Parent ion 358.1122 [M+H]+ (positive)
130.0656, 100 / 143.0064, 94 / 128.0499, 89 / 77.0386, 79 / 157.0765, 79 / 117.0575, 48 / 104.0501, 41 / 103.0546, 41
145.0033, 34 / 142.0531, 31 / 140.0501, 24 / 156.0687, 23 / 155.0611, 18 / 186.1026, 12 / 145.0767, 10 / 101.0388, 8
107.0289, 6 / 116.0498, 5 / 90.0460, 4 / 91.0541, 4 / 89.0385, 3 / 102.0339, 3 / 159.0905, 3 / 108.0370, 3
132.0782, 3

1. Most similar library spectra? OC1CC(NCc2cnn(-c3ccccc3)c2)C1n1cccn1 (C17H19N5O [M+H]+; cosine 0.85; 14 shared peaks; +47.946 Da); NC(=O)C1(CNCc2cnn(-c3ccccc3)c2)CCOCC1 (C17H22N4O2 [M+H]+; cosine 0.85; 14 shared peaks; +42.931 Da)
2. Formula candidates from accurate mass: C19H17ClFN3O (+1.4 ppm), C12H19F3N3O4P (-4.5 ppm), C19H20ClN3S (-4.8 ppm), C12H20FNO10 (-6.2 ppm), C14H19F4NO3S (+7.7 ppm); 93 CHNOPSFCl formulas within 10 ppm
3. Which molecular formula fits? C19H17ClFN3O
4. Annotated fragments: 143.0064 C7H5ClF+, 128.0499 C9H6N+, 77.0386 C6H5+
5. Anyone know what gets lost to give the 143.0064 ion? C12H13N3O
6. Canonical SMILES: CN(Cc1cnn(-c2ccccc2)c1)C(=O)Cc1c(F)cccc1Cl
7. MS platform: Bruker timsTOF Pro 2
8. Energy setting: 60 eV
9. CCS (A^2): 182.7
